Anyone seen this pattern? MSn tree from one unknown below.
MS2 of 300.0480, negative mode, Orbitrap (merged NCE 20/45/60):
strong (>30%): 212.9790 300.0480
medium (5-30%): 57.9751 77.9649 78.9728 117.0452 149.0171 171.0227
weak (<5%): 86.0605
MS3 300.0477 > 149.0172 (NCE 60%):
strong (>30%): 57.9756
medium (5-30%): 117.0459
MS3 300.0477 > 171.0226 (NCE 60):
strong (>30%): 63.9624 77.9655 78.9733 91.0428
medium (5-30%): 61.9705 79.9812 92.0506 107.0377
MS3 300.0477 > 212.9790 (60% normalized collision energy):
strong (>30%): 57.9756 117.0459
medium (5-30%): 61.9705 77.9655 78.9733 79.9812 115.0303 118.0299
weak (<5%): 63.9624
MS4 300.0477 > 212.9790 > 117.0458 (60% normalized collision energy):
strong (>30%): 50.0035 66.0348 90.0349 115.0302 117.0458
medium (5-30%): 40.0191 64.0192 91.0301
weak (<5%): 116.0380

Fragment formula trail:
C11H14N3O3S2- -(C4H9NO3S)-> C7H5N2S-
C11H14N3O3S2- -(C5H7NOS)-> C6H7N2O2S-
C11H14N3O3S2- -(C4H9NO)-> C7H5N2O2S2-
Which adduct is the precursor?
[M-H]-
What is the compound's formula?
C11H15N3O3S2
Compound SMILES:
NS(=O)(=O)c1ccc(NC(=S)N2CCOCC2)cc1
